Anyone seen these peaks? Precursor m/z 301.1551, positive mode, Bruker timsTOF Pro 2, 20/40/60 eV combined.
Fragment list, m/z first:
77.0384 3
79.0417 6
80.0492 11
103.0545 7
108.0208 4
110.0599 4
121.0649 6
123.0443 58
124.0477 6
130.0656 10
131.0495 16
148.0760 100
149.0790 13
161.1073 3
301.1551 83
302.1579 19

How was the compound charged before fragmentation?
[M+H]+
Give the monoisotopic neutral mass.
300.1474
What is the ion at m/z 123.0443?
C7H7O2+
Which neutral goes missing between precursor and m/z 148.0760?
C8H11NO2
Which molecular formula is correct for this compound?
C17H20N2O3
Detected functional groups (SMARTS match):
amide; pyridine; furan
Proposed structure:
CCc1occc1C(=O)N(C)C1CCOC1c1cccnc1
What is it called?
2-ethyl-N-methyl-N-[(2R,3S)-2-(pyridin-3-yl)oxolan-3-yl]furan-3-carboxamide
